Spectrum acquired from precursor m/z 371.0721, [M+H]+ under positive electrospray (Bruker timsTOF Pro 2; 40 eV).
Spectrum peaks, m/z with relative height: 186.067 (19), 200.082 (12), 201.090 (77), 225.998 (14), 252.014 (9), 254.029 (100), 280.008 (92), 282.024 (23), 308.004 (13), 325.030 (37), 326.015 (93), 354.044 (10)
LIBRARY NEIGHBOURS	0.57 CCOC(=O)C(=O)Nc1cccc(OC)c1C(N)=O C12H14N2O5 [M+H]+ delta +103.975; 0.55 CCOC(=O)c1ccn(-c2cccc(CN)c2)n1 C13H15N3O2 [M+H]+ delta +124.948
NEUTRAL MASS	370.0641
FORMULA	C14H19BrN4O3
PRECURSOR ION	C14H20BrN4O3+
FRAGMENTS	326.015 C12H13BrN3O3+; 325.030 C12H14BrN4O2+; 282.024 C11H13BrN3O+; 280.008 C11H11BrN3O+; 254.029 C10H13BrN3+
SMILES	CCOC(=O)c1nc(N2CCCN(C(N)=O)CC2)ccc1Br
